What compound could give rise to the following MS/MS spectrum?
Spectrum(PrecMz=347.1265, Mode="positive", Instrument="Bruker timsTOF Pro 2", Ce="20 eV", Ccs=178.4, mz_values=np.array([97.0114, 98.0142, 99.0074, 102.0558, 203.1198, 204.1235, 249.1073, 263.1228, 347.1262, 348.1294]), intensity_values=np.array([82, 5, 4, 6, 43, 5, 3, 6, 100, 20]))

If [M+H]+ is correct, the neutral compound is 347.1265 - 1.0073 = 346.1192 Da.
Of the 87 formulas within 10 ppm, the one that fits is C15H23FN2O2S2 (+2.1 ppm, RDBE 5).
Working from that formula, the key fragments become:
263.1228 C11H20FN2O2S+, loss of C4H4S
203.1198 C9H16FN2O2+, loss of C6H8S2
102.0558 C4H8NO2+, loss of C11H16FNS2
Annotation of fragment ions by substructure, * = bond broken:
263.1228 *CN1CC(F)CC1CNC(=O)C(O)CCSC
The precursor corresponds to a C15H23FN2O2S2 species with structure CSCCC(O)C(=O)NCC1CC(F)CN1Cc1cccs1.
